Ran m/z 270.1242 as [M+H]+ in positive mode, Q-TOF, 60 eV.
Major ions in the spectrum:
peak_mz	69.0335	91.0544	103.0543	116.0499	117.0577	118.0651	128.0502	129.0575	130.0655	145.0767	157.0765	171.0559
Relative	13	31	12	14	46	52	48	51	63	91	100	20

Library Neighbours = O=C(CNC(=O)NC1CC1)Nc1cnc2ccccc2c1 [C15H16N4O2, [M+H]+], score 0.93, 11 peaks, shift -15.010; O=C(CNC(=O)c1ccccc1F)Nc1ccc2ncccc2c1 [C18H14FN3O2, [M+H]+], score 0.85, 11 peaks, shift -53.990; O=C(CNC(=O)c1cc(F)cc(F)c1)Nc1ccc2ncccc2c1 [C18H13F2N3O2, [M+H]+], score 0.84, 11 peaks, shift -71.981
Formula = C15H15N3O2
Fragments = 157.0765 C10H9N2+, 145.0767 C9H9N2+, 130.0655 C9H8N+, 129.0575 C9H7N+, 128.0502 C9H6N+
Rdbe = 10
Smiles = O=C(CNC(=O)C1CC1)Nc1cnc2ccccc2c1
